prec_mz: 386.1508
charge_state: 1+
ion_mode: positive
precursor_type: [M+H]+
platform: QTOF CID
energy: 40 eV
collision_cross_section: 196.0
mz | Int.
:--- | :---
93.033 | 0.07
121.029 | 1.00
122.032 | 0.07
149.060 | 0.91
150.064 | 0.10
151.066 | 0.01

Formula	C23H19N3O3
Precursor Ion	C23H20N3O3+
Smiles	CCOc1ccccc1C(=O)Nc1ccccc1-c1nc2ccccc2nc1O
